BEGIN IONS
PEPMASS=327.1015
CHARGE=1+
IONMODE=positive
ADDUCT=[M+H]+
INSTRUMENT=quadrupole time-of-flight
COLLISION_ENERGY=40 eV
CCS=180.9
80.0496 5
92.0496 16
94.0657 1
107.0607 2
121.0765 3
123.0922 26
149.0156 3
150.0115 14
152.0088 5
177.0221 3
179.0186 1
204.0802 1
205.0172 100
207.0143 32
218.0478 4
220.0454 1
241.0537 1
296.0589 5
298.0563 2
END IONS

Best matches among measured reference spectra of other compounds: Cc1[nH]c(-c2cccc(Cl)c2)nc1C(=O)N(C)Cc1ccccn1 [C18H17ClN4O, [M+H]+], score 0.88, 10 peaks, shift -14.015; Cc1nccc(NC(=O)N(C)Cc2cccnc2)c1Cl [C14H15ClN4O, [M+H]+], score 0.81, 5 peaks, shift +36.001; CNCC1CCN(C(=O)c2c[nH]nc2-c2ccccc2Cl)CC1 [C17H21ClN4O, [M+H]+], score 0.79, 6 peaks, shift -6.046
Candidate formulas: C14H18N2O5S (+1.8 ppm), C7H15F5N6OS (-1.8 ppm), C17H15ClN4O (+2.4 ppm), C7H18F3N4O5P (-7.6 ppm), C10H11F5N6O (+8.5 ppm); 76 CHNOPSFCl formulas within 10 ppm
State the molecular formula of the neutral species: C17H15ClN4O
Fragment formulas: 296.0589 C16H11ClN3O+; 205.0172 C10H6ClN2O+; 123.0922 C7H11N2+; 92.0496 C6H6N+; 80.0496 C5H6N+
SMILES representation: c1cccnc1CN(C)C(=O)c1cc(-c2ccc(Cl)cc2)n[nH]1
